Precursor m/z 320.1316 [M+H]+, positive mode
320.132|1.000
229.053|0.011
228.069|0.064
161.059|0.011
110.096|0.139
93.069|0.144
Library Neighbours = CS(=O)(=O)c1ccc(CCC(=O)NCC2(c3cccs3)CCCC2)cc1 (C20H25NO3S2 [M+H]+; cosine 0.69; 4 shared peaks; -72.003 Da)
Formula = C17H21NO3S
Fragments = 228.069 C10H14NO3S+; 110.096 C7H12N+; 93.069 C7H9+
Smiles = CS(=O)(=O)c1ccc(CCC(=O)N2C3C=CCC2CC3)cc1
Instrument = Orbitrap ID-X
Collision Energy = NCE 20
